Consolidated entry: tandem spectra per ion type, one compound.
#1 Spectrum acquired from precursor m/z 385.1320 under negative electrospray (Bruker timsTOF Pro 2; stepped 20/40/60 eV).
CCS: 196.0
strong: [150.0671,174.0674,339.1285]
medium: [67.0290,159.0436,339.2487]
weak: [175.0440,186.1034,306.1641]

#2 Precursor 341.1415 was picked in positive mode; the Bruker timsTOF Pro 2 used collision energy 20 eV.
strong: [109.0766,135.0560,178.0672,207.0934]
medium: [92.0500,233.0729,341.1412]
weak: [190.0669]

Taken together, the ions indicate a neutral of 340.1338 from 385.1320 as [M+HCOO]-; 340.1342 from 341.1415 as [M+H]+.
Q: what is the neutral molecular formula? C18H17FN4O2
Assigned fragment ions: from the [M+HCOO]- precursor, 339.1285 C18H16FN4O2-; 186.1034 C11H12N3-; 150.0671 C7H8N3O-; 67.0290 C3H3N2-
Structure, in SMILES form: O=C(NCCc1coc(-c2ccc(F)cc2)n1)NCc1ccccn1
